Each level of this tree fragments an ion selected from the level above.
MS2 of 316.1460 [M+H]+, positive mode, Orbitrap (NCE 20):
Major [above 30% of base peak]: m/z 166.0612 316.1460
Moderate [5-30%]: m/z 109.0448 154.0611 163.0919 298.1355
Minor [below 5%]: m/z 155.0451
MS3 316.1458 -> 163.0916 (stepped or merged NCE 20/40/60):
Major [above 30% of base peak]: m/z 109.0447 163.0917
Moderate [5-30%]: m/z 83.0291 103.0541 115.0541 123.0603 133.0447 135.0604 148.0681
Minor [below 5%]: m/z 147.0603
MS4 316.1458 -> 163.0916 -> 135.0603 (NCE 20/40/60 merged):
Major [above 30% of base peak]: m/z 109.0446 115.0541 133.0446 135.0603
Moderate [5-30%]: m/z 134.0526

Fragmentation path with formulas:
C17H19FN3O2+ -(C6H7N3O2)-> C11H12F+ -(C2H4)-> C9H8F+
Q: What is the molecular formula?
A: C17H18FN3O2
Q: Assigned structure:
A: COc1cc(C(=O)N2CCCC2Cc2ccc(F)cc2)ncn1
